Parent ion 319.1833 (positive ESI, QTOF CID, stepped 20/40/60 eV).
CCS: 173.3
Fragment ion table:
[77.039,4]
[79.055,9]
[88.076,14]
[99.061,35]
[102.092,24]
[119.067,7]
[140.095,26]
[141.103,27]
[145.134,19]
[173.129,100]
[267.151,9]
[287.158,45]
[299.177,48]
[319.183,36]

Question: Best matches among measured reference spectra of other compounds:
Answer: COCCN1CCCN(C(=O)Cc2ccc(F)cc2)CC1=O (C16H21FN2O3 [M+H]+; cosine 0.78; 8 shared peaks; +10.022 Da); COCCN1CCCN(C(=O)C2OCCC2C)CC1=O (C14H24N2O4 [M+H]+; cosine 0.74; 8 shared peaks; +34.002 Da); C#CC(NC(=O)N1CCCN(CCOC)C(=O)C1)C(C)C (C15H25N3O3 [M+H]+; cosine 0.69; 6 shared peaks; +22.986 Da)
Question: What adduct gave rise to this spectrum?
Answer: [M+H]+
Question: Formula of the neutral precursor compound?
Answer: C15H24F2N2O3
Question: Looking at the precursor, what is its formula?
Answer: C15H25F2N2O3+
Question: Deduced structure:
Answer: C1CCN(C(=O)C2CCC(F)(F)CC2)CC(=O)N1CCOC
